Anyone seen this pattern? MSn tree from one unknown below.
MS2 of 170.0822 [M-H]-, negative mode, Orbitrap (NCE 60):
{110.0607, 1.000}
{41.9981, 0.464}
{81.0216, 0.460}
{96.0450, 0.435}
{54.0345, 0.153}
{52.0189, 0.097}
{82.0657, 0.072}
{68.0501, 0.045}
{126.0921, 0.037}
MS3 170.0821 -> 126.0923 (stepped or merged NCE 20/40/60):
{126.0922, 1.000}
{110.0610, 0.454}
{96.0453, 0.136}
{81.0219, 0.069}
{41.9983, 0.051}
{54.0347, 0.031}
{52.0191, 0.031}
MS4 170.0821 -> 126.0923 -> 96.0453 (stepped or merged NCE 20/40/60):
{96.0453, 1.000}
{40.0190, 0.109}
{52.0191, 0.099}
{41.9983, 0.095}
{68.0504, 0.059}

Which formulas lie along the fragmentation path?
C8H12NO3- -(CO2)-> C7H12NO- -(C2H6)-> C5H6NO-
Molecular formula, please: C8H13NO3. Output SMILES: C1(C)(CCC(=O)O)CCC(=O)N1.
